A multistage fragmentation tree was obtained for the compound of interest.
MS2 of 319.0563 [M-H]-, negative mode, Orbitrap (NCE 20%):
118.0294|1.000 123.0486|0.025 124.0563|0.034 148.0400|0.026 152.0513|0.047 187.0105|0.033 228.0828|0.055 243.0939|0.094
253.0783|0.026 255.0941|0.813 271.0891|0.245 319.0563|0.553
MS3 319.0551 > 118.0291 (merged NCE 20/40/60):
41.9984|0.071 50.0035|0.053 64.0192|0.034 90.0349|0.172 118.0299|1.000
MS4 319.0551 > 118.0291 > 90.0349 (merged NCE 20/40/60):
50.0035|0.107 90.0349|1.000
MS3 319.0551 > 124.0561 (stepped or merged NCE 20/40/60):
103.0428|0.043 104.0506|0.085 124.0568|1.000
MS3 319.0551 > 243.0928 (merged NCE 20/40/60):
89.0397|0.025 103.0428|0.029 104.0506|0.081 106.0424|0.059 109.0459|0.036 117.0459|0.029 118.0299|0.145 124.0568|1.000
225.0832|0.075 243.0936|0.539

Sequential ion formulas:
C15H12FN2O3S- -(C8H8FNO2S)-> C7H4NO- -(CO)-> C6H4N-
C15H12FN2O3S- -(C8H5NO3S)-> C7H7FN-
1. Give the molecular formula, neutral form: C15H13FN2O3S
2. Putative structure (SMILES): C(c1noc2ccccc12)S(=O)(=O)Nc1ccc(C)c(F)c1
